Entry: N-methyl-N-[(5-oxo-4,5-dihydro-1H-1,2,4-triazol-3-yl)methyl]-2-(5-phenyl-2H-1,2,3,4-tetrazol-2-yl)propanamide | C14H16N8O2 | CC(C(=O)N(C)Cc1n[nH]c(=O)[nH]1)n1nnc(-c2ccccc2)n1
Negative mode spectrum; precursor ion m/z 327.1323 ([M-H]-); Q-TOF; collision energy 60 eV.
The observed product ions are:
Peak;Product m/z;norm. int.;Annotation
1;84.0211;11;C2H2N3O-
2;84.0460;30;C4H6NO-
3;89.0399;37;
4;97.0285;68;
5;97.0408;12;
6;117.0453;100;
7;125.0464;40;C4H5N4O-
8;127.0624;89;C4H7N4O-
CCS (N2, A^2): 185.3
